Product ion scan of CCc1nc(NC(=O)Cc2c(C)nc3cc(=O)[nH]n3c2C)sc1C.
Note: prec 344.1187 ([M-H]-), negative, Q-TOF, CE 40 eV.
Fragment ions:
{"ms2": [[176.083,100.0,"C9H10N3O-"],[202.063,24.8,"C10H8N3O2-"],[141.049,21.6,"C6H9N2S-"],[147.056,17.7,"C8H7N2O-"],[121.076,14.8],[174.066,11.1,"C9H8N3O-"],[148.088,5.7,"C8H10N3-"],[161.059,5.0],[112.009,4.5,"C4H4N2S-"],[175.051,3.9,"C9H7N2O2-"],[244.083,3.1],[120.045,2.7],[149.072,2.6],[159.057,2.1,"C9H7N2O-"]]}
Collision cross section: 189.0
